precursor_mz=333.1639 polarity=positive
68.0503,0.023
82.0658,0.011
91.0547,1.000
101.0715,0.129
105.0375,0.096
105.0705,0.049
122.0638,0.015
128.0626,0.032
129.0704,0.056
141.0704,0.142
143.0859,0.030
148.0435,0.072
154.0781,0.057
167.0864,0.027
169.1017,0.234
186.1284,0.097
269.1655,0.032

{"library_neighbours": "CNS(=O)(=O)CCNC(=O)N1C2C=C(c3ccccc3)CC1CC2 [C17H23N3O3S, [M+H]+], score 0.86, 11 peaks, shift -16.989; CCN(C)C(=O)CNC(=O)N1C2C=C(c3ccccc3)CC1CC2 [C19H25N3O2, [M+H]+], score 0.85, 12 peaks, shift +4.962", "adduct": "[M+H]+", "candidate_formulas": "C13H19F3N6O (-1.9 ppm), C18H24N2O2S (+2.3 ppm), C10H21ClN10O (-6.7 ppm); 53 CHNOPSFCl formulas within 10 ppm", "formula": "C18H24N2O2S", "fragments": "186.1284 C13H16N+; 169.1017 C13H13+; 154.0781 C12H10+; 148.0435 C5H10NO2S+; 141.0704 C11H9+; 105.0375 C4H9OS+; 101.0715 C4H9N2O+; 91.0547 C7H7+", "groups": "urea; benzene ring; pyrrolidine", "smiles": "CC(CS(C)=O)NC(=O)N1C2C=C(c3ccccc3)CC1CC2", "instrument": "Bruker timsTOF Pro 2", "collision_energy": "40 eV", "ccs": "182.1"}
